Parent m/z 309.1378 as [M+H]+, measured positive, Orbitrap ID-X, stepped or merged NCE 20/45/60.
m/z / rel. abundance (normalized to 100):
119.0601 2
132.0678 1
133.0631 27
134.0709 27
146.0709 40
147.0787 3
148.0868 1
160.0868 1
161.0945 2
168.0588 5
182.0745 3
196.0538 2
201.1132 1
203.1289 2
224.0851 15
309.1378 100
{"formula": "C14H20N4O2S", "groups": "sulfonamide, benzene ring, piperazine, imidazole", "smiles": "C(C)CS(=O)(=O)N1CCN(c2nc3ccccc3[nH]2)CC1"}
